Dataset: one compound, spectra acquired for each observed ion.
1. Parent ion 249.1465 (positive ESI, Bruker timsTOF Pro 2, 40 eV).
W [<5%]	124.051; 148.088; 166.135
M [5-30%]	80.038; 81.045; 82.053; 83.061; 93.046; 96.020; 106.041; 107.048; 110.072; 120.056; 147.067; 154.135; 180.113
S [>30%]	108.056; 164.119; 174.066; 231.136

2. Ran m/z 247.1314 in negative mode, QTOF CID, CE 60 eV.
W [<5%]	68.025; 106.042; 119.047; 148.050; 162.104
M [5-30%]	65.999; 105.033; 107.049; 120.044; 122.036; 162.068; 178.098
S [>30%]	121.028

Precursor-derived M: 248.1392 from 249.1465 as [M+H]+, 248.1387 from 247.1314 as [M-H]-.
Neutral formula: C11H16N6O
Which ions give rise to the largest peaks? from the [M+H]+ precursor, 231.136 C11H15N6+; 164.119 C9H14N3+; 154.135 C8H16N3+; 108.056 C5H6N3+; 96.020 C3H2N3O+
Structure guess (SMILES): CC(C)(C)Cc1cc(NC(=O)c2c[nH]nn2)[nH]n1
